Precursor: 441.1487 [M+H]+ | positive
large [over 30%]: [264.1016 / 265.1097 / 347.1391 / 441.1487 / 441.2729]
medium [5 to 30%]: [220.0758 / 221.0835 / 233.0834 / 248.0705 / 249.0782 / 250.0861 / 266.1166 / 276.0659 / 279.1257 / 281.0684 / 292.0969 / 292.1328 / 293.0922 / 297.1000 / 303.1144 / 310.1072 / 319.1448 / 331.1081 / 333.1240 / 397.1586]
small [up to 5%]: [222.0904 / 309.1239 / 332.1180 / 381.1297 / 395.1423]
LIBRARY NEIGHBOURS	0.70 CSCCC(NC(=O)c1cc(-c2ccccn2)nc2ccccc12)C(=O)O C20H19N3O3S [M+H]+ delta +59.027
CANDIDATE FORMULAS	C18H27F3N2O3S2 (-0.2 ppm), C17H23F3N2O8 (+1.8 ppm), C23H24N2O5S (+1.9 ppm); 133 CHNOPSFCl formulas within 5 ppm
FORMULA	C23H24N2O5S
FRAGMENTS	347.1391 C21H19N2O3+, 292.0969 C18H14NO3+, 264.1016 C17H14NO2+
CLASS	Quinolines and derivatives / Phenylquinolines
SMILES	COc1ccc(-c2cc(C(=O)NC(CCSC)C(=O)O)c3ccccc3n2)cc1OC
INSTRUMENT	Orbitrap ID-X
COLLISION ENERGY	stepped or merged NCE 20/45/60
